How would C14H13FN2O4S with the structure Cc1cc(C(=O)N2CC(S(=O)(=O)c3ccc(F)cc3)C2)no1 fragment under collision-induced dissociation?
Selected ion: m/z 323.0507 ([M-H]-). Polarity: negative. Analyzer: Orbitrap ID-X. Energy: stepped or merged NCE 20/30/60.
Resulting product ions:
41.9980:423[CNO-] 95.0297:170[C6H4F-] 107.0245:21[C5H3N2O-] 137.0349:999[C6H5N2O2-] 158.9913:197 323.0504:522[C14H12FN2O4S-]
